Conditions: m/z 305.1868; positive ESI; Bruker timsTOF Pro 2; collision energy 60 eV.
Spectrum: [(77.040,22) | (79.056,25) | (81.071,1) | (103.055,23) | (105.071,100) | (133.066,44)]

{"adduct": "[M+H]+", "formula": "C17H24N2O3", "smiles": "Cc1cc(C)cc(C(=O)NCC(=O)NC2(C)CCOCC2)c1"}
